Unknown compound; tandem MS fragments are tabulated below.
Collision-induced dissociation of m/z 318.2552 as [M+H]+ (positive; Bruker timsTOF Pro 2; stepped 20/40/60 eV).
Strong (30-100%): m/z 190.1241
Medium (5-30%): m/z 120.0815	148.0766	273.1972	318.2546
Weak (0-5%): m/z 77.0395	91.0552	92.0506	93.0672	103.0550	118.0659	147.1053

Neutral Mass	317.2467
Precursor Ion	C19H32N3O+
Fragments	190.1241 C12H16NO+; 148.0766 C9H10NO+; 120.0815 C8H10N+
Formula	C19H31N3O
Rdbe	6
Groups	amide; tertiary amine; aniline nitrogen; benzene ring
Smiles	CCN(c1ccc(C(=O)NC2(CN(C)C)CCC2)cc1)C(C)C
